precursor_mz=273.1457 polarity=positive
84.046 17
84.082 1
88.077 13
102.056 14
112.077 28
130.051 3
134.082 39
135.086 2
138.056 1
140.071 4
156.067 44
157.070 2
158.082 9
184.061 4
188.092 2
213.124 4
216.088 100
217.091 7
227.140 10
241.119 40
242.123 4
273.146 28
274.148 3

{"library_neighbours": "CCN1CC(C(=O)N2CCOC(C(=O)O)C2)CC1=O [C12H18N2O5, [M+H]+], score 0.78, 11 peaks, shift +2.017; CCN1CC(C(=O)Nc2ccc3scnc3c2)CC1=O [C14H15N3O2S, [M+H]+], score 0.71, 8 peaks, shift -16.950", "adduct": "[M+H]+", "formula": "C12H20N2O5", "fragments": "241.119 C11H17N2O4+; 216.088 C9H14NO5+; 156.067 C7H10NO3+", "smiles": "CCN1CC(C(=O)N(CCOC)CC(=O)O)CC1=O", "instrument": "Bruker timsTOF Pro 2", "collision_energy": "stepped 20/40/60 eV"}
